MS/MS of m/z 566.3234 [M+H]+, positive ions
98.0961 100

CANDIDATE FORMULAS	C33H39N7O2 (-0.7 ppm), C32H49ClFNO2S (+0.8 ppm), C31H38F3N7 (+3.6 ppm), C24H46F2N7O2PS (+3.9 ppm); 120 CHNOPSFCl formulas within 5 ppm
FORMULA	C33H39N7O2
FRAGMENTS	98.0961 C6H12N+
GROUPS	amide, tertiary amine, aniline nitrogen, nitrile, benzene ring, piperazine, pyrrolidine
SMILES	c1cc(N2CCc3c(nc(OCC4CCCN4C)nc3N3CCN(C(=O)C=C)C(CC#N)C3)C2)c2c(C)cccc2c1
INSTRUMENT	Orbitrap ID-X
COLLISION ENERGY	NCE 20
